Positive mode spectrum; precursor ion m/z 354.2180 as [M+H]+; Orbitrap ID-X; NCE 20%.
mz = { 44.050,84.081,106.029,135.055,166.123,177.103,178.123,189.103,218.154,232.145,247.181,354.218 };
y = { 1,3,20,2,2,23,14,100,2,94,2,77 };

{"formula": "C21H27N3O2", "smiles": "Cc1ccc(C)c(OCCNC2CCN(C(=O)c3ccncc3)CC2)c1"}
